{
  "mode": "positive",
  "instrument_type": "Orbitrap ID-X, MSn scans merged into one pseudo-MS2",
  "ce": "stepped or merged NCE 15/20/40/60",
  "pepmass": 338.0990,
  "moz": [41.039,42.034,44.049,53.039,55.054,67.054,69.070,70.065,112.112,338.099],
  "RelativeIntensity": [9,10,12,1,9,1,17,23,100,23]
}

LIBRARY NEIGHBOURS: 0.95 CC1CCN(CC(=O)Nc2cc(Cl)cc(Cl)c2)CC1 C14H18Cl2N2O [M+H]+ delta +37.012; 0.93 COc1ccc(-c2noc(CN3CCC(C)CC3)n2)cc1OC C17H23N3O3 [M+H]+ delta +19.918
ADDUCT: [M+H]+
FORMULA: C15H19N3O2S2
FRAGMENTS: 112.112 C7H14N+, 70.065 C4H8N+, 69.070 C5H9+, 55.054 C4H7+, 44.049 C2H6N+, 42.034 C2H4N+, 41.039 C3H5+
SMILES: O=C(CSc1nnc(CN2CCC(C)CC2)o1)c1cccs1
